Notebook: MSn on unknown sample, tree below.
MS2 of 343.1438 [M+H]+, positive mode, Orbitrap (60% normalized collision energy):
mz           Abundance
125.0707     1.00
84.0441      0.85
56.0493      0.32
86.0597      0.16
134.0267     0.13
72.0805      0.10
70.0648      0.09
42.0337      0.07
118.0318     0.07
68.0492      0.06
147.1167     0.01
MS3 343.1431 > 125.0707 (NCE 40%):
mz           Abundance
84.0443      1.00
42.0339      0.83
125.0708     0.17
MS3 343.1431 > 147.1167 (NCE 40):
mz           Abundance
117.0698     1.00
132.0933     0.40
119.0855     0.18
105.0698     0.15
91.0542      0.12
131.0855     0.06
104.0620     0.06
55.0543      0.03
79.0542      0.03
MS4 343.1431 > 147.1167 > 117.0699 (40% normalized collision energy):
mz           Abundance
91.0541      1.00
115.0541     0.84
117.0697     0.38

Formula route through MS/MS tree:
C14H23N4O4S+ -(C8H14N2O3S)-> C6H9N2O+
FORMULA: C14H22N4O4S
SMILES: O=S(=O)(N1CCOCC1)N1CCC(Oc2cc(C)nc(C)n2)C1
